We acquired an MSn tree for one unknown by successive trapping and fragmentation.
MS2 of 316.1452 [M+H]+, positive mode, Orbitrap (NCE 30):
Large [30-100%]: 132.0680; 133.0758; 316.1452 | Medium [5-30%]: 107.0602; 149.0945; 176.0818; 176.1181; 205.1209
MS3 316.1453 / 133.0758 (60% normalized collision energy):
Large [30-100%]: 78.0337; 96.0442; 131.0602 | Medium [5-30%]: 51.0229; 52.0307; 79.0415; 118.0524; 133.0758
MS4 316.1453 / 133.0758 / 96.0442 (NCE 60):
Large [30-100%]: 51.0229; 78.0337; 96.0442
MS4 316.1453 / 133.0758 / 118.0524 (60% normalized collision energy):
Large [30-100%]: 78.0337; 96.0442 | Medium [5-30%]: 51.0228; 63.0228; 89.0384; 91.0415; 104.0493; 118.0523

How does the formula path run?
C17H19FN3O2+, minus C9H10FNO2 gives C8H9N2+, minus CH3 gives C7H6N2+
{"formula": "C17H18FN3O2", "smiles": "CC(Oc1ccccc1F)C(=O)NC1CN(c2ccccn2)C1"}
